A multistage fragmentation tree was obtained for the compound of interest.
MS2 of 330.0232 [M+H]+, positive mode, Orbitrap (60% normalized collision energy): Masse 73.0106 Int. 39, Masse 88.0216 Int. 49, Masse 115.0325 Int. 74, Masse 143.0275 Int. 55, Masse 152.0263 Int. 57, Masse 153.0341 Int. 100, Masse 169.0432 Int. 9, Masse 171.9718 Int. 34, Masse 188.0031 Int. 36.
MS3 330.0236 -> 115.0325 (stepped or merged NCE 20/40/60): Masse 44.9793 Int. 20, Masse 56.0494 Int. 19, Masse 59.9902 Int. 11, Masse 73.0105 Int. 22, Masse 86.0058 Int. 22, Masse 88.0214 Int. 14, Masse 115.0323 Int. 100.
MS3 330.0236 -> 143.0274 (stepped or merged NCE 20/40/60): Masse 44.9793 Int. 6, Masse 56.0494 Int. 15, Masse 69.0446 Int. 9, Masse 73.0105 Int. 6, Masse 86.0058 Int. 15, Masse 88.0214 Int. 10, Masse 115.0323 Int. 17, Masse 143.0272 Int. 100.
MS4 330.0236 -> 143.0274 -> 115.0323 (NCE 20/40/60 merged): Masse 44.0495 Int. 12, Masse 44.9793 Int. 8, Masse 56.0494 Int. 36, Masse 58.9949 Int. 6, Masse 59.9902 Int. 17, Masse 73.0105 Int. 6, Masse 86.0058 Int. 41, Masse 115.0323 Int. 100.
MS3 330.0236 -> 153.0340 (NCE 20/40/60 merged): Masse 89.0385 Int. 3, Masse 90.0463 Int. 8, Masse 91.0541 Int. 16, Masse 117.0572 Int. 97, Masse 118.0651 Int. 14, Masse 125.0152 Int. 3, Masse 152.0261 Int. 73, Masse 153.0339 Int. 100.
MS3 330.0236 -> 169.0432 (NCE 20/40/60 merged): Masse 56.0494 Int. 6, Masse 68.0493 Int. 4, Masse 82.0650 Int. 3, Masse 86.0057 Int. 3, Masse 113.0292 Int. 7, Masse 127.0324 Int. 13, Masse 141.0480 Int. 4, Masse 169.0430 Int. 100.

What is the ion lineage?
C13H14Cl2N3OS+ -(C9H7Cl2NO)-> C4H7N2S+
C13H14Cl2N3OS+ -(C8H7Cl2N)-> C5H7N2OS+ -(CO)-> C4H7N2S+
C13H14Cl2N3OS+ -(C6H5Cl2N)-> C7H9N2OS+
Question: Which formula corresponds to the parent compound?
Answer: C13H13Cl2N3OS
Question: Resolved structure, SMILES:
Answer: Clc1ccc(N2CCN(C3=NC(=O)CS3)CC2)cc1Cl
Question: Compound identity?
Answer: 2-[4-(3,4-dichlorophenyl)-1-piperazinyl]-1,3-thiazol-4(5H)-one
